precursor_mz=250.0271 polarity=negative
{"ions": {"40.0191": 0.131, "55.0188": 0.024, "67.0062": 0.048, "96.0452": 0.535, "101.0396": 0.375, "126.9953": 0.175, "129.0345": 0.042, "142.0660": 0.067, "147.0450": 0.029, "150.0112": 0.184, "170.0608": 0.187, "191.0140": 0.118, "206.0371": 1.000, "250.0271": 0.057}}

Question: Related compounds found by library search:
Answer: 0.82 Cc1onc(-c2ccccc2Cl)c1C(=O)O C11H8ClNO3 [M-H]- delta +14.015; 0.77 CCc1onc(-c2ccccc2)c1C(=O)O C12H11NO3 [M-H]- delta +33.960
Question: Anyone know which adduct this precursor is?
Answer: [M-H]-
Question: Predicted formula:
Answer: C12H10ClNO3
Question: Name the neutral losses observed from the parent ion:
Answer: CO2 (carbon dioxide) to 206.0371
Question: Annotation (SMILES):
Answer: CCc1onc(-c2ccccc2Cl)c1C(=O)O
Question: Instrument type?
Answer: Orbitrap ID-X, MSn scans merged into one pseudo-MS2
Question: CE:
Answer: stepped or merged NCE 15/20/40/60
